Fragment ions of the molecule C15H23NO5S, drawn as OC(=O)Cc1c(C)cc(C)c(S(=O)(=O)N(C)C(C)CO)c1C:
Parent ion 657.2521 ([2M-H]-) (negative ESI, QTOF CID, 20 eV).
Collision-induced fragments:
>30%: 284.1324, 328.1226
5-30%: 197.0639
<5%: 149.0968, 226.0919
Ion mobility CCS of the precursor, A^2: 242.2
